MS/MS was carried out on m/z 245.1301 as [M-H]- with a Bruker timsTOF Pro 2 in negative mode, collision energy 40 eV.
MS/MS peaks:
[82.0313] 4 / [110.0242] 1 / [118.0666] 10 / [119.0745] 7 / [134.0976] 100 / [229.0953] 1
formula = C14H18N2O2
name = 5-oxo-N-[3-(propan-2-yl)phenyl]pyrrolidine-2-carboxamide
smiles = CC(C)c1cccc(NC(=O)C2CCC(=O)N2)c1
